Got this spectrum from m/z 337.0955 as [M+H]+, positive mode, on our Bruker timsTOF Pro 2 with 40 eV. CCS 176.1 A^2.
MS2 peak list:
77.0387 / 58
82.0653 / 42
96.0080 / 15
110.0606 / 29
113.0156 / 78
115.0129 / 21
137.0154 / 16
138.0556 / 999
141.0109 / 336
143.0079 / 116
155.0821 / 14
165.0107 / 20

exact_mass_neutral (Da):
336.0877
Parent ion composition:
C16H18ClN2O4+
Which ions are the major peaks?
138.0556 C7H8NO2+, 113.0156 C6H6Cl+, 82.0653 C5H8N+, 77.0387 C6H5+
What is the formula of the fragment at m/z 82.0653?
C5H8N+
The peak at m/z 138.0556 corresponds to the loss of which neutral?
C9H10ClNO2
Which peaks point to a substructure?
77.0387 = phenyl
Deduce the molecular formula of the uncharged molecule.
C16H17ClN2O4
Rings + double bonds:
9
Annotated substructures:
carboxylic acid, amide, benzene ring, aryl chloride
Translate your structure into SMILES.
CC(C)c1ocnc1C(=O)NC(CC(=O)O)c1ccccc1Cl
Assigned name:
3-(2-chlorophenyl)-3-{[5-(propan-2-yl)-1,3-oxazol-4-yl]formamido}propanoic acid
